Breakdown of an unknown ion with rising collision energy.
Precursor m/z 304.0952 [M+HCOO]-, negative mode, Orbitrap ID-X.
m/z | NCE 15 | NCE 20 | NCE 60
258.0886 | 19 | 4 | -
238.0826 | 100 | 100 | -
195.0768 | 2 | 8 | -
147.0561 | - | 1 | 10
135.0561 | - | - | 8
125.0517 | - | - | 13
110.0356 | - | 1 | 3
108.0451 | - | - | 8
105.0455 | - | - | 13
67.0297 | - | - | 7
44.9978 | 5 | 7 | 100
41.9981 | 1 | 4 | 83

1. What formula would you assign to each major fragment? 258.0886 C10H13FN3O4-; 238.0826 C10H12N3O4-; 125.0517 C6H6FN2-; 41.9981 CNO-
2. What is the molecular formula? C10H14FN3O4
3. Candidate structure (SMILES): O1C(CO)C(O)C(C)(F)C1n1ccc(N)nc1=O
